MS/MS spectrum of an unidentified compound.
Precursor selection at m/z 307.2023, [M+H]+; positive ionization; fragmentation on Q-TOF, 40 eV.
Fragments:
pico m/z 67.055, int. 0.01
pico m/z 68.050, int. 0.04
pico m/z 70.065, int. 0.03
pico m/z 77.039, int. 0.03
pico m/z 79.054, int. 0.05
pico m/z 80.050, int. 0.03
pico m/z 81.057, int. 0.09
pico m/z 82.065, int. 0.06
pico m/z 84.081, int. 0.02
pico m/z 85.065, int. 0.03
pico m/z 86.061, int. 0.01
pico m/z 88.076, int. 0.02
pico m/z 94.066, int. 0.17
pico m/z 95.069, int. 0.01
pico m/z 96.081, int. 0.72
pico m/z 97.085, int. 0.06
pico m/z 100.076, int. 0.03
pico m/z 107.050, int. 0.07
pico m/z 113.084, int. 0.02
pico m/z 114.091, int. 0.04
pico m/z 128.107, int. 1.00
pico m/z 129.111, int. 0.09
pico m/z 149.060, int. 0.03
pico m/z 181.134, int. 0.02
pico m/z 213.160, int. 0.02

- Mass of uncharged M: 306.1943
- Precursor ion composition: C17H27N2O3+
- Propose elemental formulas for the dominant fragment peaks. 128.107 C7H14NO+; 107.050 C7H7O+; 96.081 C6H10N+; 94.066 C6H8N+; 82.065 C5H8N+; 81.057 C5H7N+; 79.054 C6H7+; 68.050 C4H6N+
- m/z 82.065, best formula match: C5H8N+
- Identify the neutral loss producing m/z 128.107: C10H13NO2
- Anything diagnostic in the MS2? 77.039 = phenyl
- Which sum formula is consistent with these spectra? C17H26N2O3
- how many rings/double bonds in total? 6
- Present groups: amide; methoxy; tertiary amine; benzene ring; pyrrolidine
- SMILES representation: COC1CC(CN(C)C(=O)CCOc2ccccc2)N(C)C1
- Which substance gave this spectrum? N-{[(2S,4S)-4-methoxy-1-methylpyrrolidin-2-yl]methyl}-N-methyl-3-phenoxypropanamide
